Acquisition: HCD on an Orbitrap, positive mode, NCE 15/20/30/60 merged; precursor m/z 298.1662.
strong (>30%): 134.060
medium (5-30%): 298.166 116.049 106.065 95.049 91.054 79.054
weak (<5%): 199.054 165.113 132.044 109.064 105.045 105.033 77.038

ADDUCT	[M+H]+
NEUTRAL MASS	297.1590
FORMULA	C16H19N5O
GROUPS	amide, aniline nitrogen, benzene ring, piperazine
SMILES	CNc1ccccc1C(=O)N1CCN(c2cnccn2)CC1
